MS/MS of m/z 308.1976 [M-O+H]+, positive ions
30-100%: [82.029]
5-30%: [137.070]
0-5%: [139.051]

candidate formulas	C16H25N3O4 (+2.3 ppm), C11H26ClN7O2 (+4.9 ppm), C14H22FN7O (-5.4 ppm), C16H25F4NO (-6.2 ppm); 23 CHNOPSFCl formulas within 10 ppm
formula	C16H25N3O4
smiles	CC(C)c1cc(C(=O)N2CCOCC2C(=O)O)nn1C(C)(C)C
instrument	Bruker timsTOF Pro 2
collision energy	60 eV
ccs	173.9
